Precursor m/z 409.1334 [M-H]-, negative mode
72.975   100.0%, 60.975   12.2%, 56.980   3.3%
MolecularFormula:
C21H22N4O3S
Identity:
N-{3-[4-(PYRIDIN-2-YL)PIPERAZINE-1-CARBONYL]PHENYL}-5,6-DIHYDRO-1,4-OXATHIINE-2-CARBOXAMIDE
What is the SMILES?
O=C(Nc1cccc(C(=O)N2CCN(c3ccccn3)CC2)c1)C1=CSCCO1
MS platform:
Orbitrap ID-X
CE:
60% (normalized)
